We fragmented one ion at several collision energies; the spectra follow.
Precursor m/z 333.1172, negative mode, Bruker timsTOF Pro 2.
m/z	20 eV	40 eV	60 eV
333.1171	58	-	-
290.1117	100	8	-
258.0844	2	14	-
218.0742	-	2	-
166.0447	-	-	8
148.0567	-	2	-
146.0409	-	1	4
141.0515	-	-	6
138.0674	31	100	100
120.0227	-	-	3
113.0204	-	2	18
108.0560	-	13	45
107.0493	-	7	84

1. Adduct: [M-H]-
2. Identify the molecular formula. C16H16F2N4O2
3. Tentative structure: COCc1cc(NC(=O)N2CCc3c(F)cc(F)cc3C2)ncn1
